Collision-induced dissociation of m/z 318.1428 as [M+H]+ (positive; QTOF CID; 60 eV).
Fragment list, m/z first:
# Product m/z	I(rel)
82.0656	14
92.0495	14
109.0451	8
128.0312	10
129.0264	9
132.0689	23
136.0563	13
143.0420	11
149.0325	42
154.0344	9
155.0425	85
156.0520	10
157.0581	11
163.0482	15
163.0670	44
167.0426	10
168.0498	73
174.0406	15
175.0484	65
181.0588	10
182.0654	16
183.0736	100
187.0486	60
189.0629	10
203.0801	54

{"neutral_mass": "317.1351", "formula": "C14H18F3N3O2", "groups": "carbamate, piperidine, imidazole, trifluoromethyl", "smiles": "O=C(OCC1CC1)N1CCC(c2ncc(C(F)(F)F)[nH]2)CC1"}
